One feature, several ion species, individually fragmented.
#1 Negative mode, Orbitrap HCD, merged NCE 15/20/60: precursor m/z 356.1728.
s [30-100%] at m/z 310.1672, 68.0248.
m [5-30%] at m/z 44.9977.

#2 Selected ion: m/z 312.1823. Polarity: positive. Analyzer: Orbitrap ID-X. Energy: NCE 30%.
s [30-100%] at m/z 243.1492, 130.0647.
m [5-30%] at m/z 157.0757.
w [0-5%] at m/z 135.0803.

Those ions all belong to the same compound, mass 311.1746 from 356.1728 as [M+HCOO]-, 311.1750 from 312.1823 as [M+H]+.
Q: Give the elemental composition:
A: C17H21N5O
Q: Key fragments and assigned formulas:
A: from the [M+H]+ precursor, 243.1492 C15H19N2O+; 157.0757 C10H9N2+; 130.0647 C9H8N+
Q: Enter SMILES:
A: c1cc2ccccc2n1CC(=O)NC(Cn1ccnn1)C(C)C
